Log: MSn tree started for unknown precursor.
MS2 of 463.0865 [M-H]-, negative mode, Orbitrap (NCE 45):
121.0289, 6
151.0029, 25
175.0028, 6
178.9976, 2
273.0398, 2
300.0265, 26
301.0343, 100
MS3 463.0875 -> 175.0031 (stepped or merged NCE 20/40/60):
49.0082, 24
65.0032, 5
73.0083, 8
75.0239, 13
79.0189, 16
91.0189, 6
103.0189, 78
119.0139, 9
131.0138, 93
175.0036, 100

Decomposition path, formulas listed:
C21H19O12- -(C12H16O8)-> C9H3O4-
- Formula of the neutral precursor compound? C21H20O12
- Candidate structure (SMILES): O=c1c(O)c(-c2ccc(O)c(O)c2)oc2cc(OC3OC(CO)C(O)C(O)C3O)cc(O)c12
- Record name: Quercimeritrin
- Biological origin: Salix purpurea, Salix pentandroides, Salix caprea and others
